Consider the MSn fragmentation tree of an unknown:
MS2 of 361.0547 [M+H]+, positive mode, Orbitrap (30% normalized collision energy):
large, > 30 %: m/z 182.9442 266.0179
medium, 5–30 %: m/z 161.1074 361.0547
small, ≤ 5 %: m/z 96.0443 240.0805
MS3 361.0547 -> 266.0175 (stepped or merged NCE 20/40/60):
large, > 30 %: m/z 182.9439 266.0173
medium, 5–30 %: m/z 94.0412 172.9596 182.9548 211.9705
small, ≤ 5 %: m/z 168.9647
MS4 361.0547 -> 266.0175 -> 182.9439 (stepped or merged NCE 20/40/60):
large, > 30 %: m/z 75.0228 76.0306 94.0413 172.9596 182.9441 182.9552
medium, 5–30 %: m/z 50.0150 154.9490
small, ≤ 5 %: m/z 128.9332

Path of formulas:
C17H18BrN2O2+ -(C5H5NO)-> C12H13BrNO+ -(C5H9N)-> C7H4BrO+
Empirical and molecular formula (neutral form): C17H17BrN2O2. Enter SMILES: O=C(c1ccccc1Br)N1CCC(COc2ccccn2)C1.
